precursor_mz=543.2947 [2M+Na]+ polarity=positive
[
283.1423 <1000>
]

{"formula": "C15H20N2O2", "fragments": "283.1423 C15H20N2NaO2+", "instrument": "Bruker timsTOF Pro 2", "collision_energy": "20 eV", "ccs": "228.7"}
